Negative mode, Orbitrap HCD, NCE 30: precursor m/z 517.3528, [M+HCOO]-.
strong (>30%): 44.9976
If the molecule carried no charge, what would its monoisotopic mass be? 472.3553
What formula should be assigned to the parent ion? C31H49O6-
State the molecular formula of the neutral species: C30H48O4
RDBE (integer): 7
Proper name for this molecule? Alisol B
Assigned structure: C(C(C)C1=C2CC(O)C3C4(C)CCC(=O)C(C)(C)C4CCC3(C)C2(C)CC1)C(O)C1OC1(C)C
Dominant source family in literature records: Alismataceae
